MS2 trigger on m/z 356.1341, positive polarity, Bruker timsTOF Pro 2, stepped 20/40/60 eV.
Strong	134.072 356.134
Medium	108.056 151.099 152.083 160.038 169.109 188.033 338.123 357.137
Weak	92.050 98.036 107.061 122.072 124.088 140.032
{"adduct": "[M+H]+", "formula": "C15H16F3N5O2", "name": "N-{[(2R,5S)-5-(1H-1,2,4-triazol-5-yl)oxolan-2-yl]methyl}-2-[4-(trifluoromethyl)pyridin-3-yl]acetamide", "smiles": "O=C(Cc1cnccc1C(F)(F)F)NCC1CCC(c2ncn[nH]2)O1"}
